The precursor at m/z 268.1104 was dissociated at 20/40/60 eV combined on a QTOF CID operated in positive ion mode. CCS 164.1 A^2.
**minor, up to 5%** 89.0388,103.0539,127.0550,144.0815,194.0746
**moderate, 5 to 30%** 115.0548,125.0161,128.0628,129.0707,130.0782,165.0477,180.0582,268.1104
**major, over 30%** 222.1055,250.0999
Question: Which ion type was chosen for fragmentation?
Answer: [M+H]+
Question: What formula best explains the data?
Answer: C14H18ClNO2
Question: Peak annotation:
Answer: 250.0999 C14H17ClNO+; 222.1055 C13H17ClN+; 130.0782 C10H10+
Question: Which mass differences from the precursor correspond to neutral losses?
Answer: H2O (water) to 250.0999
Question: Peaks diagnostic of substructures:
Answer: 125.0161 = chlorobenzyl
Question: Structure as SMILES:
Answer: CC(C)(O)C(=O)N1CCC(c2ccc(Cl)cc2)C1
Question: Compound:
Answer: 1-[3-(4-chlorophenyl)pyrrolidin-1-yl]-2-hydroxy-2-methylpropan-1-one
